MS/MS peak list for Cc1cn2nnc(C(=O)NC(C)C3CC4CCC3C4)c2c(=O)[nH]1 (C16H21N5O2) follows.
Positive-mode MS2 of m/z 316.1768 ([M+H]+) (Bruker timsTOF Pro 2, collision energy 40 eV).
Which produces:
[(175.087,28), (161.072,37), (151.051,100), (149.071,35), (138.128,43) [C9H16N+], (138.066,87), (137.071,29), (135.055,22), (123.056,77), (122.071,37), (121.101,33) [C9H13+], (110.071,37), (95.086,37) [C7H11+], (95.061,73), (93.070,75) [C7H9+], (91.054,27) [C7H7+], (83.061,36), (81.070,94) [C6H9+], (79.055,63) [C6H7+], (77.039,25)]
